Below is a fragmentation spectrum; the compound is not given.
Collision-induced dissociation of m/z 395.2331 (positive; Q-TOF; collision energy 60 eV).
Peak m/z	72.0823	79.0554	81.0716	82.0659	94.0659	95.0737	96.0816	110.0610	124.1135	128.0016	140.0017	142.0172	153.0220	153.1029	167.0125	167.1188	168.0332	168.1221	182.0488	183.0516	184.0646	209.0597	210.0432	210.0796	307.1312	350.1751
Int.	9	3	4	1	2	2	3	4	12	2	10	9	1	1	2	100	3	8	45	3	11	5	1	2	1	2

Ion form [M+H]+; neutral M computed as 395.2331 - 1.0073 = 394.2258.
formula_candidates=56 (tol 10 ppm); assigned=C19H31ClN6O; error=+2.6 ppm; rdbe=7
Observed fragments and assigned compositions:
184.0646 C8H11ClN3+, loss of C11H21N3O
182.0488 C8H9ClN3+, loss of C11H23N3O
167.1188 C9H15N2O+, loss of C10H17ClN4
140.0017 C5H3ClN3+, loss of C14H29N3O
124.1135 C8H14N+, loss of C11H18ClN5O
Annotation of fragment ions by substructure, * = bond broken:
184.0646 *c1nc(N2CCCC2)ncc1Cl
182.0488 *c1nc(N2CCCC2)ncc1Cl
167.1188 *CCN1CCC(CNC(*)=O)CC1
124.1135 *CCN1CCC(C*)CC1
Structure: CN(C)CCN1CCC(CNC(=O)c2nc(N3CCCC3)ncc2Cl)CC1 (C19H31ClN6O).
